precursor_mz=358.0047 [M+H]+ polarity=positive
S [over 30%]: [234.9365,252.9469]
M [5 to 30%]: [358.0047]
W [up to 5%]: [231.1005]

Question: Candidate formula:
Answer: C12H12IN3O2
Question: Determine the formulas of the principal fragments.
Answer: 234.9365 C5H4IN2O+
Question: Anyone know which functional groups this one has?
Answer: amide, methoxy, benzene ring, pyrazole
Question: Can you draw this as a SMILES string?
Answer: COc1cccc(NC(=O)c2nn(C)cc2I)c1
Question: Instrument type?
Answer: Orbitrap ID-X
Question: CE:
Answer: 20% (normalized)
